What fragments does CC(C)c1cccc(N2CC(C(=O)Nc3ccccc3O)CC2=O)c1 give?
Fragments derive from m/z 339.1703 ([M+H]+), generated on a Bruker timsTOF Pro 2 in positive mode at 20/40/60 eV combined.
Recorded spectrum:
strong (>30%): 148.113 [C10H14N+]
medium (5-30%): 106.066 [C7H8N+] 132.081 [C9H10N+] 133.089 [C9H11N+] 192.066 [C10H10NO3+] 339.171 [C20H23N2O3+]
weak (<5%): 91.055 [C7H7+]
CCS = 189.2
